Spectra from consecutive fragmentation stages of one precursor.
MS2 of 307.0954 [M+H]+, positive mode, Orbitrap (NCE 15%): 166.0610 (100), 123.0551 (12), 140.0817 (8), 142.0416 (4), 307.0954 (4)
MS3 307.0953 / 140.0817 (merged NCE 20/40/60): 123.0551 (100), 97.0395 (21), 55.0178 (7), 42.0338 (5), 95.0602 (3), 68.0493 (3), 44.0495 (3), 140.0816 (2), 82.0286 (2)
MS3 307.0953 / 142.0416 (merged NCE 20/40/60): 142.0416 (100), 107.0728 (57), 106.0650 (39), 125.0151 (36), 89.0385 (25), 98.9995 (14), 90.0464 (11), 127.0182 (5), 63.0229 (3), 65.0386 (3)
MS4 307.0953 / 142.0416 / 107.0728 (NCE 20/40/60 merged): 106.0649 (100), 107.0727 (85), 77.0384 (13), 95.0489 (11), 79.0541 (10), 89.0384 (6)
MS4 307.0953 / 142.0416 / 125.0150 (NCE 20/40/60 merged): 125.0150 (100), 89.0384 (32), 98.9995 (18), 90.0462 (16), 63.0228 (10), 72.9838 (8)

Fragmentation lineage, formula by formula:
C14H16ClN4O2+, minus C8H6ClNO gives C6H10N3O+
C14H16ClN4O2+, minus C7H7N3O2 gives C7H9ClN+, minus Cl gives C7H9N+
C14H16ClN4O2+, minus C7H7N3O2 gives C7H9ClN+, minus H3N gives C7H6Cl+
formula: C14H15ClN4O2
smiles: Cc1c(Cl)cccc1NC(=O)NCCn1ncccc1=O
